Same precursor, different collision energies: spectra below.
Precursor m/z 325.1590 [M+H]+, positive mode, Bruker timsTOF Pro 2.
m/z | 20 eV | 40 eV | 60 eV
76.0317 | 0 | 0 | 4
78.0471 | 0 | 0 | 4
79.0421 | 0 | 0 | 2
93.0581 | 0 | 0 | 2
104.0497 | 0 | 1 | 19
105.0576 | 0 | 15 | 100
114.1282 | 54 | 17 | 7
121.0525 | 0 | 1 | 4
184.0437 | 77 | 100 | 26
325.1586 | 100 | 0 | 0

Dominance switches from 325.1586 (C16H25N2O3S+) to 105.0576 (C7H7N+) across the collision energy range.
Fragments	184.0437 C8H10NO2S+, 114.1282 C7H16N+, 105.0576 C7H7N+, 104.0497 C7H6N+
Formula	C16H24N2O3S
Smiles	C1(C)CCCN(C(=O)CNc2ccc(S(C)(=O)=O)cc2)CC1
